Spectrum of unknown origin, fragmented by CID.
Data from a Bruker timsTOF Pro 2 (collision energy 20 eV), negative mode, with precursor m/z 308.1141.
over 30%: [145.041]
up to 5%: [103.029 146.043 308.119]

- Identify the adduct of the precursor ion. [M-H]-
- From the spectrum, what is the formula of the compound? C16H15N5O2
- Output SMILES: O=C(c1cc(-c2cccnc2)on1)N1CCCC1c1ncc[nH]1
